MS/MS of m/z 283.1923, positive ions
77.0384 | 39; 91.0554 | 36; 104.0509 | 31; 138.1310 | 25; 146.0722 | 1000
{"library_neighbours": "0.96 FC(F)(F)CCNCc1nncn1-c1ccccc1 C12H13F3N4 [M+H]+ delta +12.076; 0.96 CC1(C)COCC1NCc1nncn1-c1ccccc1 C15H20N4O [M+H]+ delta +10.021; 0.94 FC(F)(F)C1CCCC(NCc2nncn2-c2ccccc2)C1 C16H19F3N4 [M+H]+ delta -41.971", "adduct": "[M+H]+", "neutral_mass": "282.1844", "formula": "C17H22N4", "precursor_ion": "C17H23N4+", "fragments": "146.0722 C8H8N3+; 91.0554 C7H7+; 77.0384 C6H5+", "groups": "secondary amine; benzene ring", "smiles": "c1ccc(-n2cnnc2CNCC2CCC3CC3C2)cc1", "instrument": "Bruker timsTOF Pro 2", "collision_energy": "40 eV", "ccs": "173.9"}
